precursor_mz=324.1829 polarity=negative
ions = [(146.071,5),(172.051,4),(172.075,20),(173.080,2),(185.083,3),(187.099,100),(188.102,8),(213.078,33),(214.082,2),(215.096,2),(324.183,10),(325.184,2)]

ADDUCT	[M-H]-
FORMULA	C18H23N5O
FRAGMENTS	213.078 C11H9N4O-; 187.099 C10H11N4-; 146.071 C8H8N3-
SMILES	Cc1cc(C)n(-c2ccc(NC(=O)N3CC4C(C3)C4(C)C)cn2)n1
NAME	N-[6-(3,5-dimethyl-1H-pyrazol-1-yl)pyridin-3-yl]-6,6-dimethyl-3-azabicyclo[3.1.0]hexane-3-carboxamide
INSTRUMENT	Bruker timsTOF Pro 2
COLLISION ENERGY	40 eV
CCS	203.6
